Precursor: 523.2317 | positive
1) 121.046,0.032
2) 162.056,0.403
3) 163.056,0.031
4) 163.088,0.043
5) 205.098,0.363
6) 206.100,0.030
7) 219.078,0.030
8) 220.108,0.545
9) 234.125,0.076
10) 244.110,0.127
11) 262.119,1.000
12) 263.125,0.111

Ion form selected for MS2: [2M+H]+. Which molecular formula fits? C13H15N3O3. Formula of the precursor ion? C26H31N6O6+. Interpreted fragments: 262.119 C13H16N3O3+; 220.108 C11H14N3O2+; 162.056 C9H8NO2+. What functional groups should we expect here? amide, lactam, benzene ring, piperazine. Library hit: N-[3-(3-oxopiperazine-1-carbonyl)phenyl]acetamide. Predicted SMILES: CC(=O)Nc1cccc(C(=O)N2CCNC(=O)C2)c1. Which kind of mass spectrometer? Bruker timsTOF Pro 2. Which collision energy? 20/40/60 eV combined. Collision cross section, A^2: 211.8.
